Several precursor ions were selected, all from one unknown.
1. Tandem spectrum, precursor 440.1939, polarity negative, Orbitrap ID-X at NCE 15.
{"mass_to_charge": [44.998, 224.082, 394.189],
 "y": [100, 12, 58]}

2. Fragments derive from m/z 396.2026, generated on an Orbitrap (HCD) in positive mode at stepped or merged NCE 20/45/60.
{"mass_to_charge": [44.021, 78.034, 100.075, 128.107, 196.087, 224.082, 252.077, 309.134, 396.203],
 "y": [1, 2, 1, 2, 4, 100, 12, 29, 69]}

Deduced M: 395.1957 from 440.1939 as [M+HCOO]-; 395.1953 from 396.2026 as [M+H]+.
FORMULA: C21H25N5O3
FRAGMENTS: from the [M+H]+ precursor, 309.134 C17H17N4O2+; 252.077 C14H10N3O2+; 224.082 C13H10N3O+; 196.087 C12H10N3+
SMILES: O=C(Cn1c(=O)n(-c2ccccc2)c2ncccc21)NCCCN1CCOCC1
NAME: N-[3-(MORPHOLIN-4-YL)PROPYL]-2-{2-OXO-3-PHENYL-1H,2H,3H-IMIDAZO[4,5-B]PYRIDIN-1-YL}ACETAMIDE
